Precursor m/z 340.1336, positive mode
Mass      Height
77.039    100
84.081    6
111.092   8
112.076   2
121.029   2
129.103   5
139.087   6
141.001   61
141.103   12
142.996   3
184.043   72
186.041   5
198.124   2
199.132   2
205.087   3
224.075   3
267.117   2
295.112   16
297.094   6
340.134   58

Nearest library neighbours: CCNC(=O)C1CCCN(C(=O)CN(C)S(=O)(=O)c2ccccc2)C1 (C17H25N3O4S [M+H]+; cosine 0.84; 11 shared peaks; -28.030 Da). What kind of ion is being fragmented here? [M+H]+. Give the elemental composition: C15H21N3O4S. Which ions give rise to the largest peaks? 184.043 C8H10NO2S+; 141.001 C6H5O2S+; 77.039 C6H5+. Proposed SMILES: CN(CC(=O)N1CCC(C)(C(N)=O)C1)S(=O)(=O)c1ccccc1. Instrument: Bruker timsTOF Pro 2. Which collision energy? 20/40/60 eV combined. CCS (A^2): 176.1.
